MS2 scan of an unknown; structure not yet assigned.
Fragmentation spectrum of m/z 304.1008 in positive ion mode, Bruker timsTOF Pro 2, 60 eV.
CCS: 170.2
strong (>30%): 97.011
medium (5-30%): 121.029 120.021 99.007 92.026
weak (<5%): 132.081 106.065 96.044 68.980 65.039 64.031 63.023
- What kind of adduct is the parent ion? [M+H]+
- Neutral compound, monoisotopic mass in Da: 303.0929
- Anyone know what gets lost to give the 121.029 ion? C9H13NOS
- Based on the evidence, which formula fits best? C16H17NO3S
- Calc. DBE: 9
- Which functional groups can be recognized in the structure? amide; alcohol; benzene ring; pyrrolidine; thiophene
- Proposed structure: O=C(c1cccc(OCc2cccs2)c1)N1CCC(O)C1
